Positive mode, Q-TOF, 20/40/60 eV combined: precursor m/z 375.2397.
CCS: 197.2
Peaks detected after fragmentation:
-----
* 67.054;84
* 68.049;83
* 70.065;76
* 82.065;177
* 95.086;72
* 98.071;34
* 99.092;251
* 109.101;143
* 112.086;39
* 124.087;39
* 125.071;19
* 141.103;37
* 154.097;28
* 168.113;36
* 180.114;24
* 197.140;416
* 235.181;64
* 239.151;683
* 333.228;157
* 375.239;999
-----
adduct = [M+H]+
precursor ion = C20H31N4O3+
neutral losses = C2H2O (ketene) to 333.228
diagnostic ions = 70.065 = pyrrolinium (proline/pyrrolidine immonium)
formula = C20H30N4O3
smiles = CCc1nc(CN(C(C)=O)C2CCN(C(=O)CC3CC4CCC3C4)C2)no1
